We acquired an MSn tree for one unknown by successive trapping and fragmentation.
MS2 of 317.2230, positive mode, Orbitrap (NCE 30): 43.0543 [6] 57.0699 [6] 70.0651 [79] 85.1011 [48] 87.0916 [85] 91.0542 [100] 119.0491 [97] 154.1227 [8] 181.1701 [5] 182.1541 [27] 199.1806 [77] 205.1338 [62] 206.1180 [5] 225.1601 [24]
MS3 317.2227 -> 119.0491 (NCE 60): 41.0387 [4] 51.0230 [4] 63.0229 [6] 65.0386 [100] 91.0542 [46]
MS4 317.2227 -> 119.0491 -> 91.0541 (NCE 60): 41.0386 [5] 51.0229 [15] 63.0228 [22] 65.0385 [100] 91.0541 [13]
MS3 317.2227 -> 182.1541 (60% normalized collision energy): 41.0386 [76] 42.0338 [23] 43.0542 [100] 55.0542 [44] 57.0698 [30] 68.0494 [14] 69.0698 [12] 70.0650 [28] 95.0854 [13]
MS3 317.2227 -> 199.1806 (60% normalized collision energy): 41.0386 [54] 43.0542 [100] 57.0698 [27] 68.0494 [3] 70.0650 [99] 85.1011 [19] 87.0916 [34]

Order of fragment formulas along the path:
C19H29N2O2+ -(C11H22N2O)-> C8H7O+ -(CO)-> C7H7+
C19H29N2O2+ -(C8H9NO)-> C11H20NO+
C19H29N2O2+ -(C8H6O)-> C11H23N2O+
PRECURSOR_TYPE:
[M+H]+
Composition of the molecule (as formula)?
C19H28N2O2
Structure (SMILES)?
C1=CC=CC=CC1C(=O)N1CCC(NC(=O)C(C)CC(C)C)C1
